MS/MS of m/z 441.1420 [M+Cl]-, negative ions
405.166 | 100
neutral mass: 406.1729
candidate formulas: C19H21F3N6O (-0.7 ppm), C16H30F3O6P (-1.5 ppm), C17H30ClF3O5 (-1.9 ppm), C20H32ClFO3S (-4.6 ppm); 67 CHNOPSFCl formulas within 5 ppm
formula: C19H21F3N6O
smiles: Cc1cc(C)n(-c2ccc(NC(=O)c3cnn(C(C)(C)C)c3C(F)(F)F)cn2)n1
instrument: Orbitrap ID-X
collision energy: NCE 15
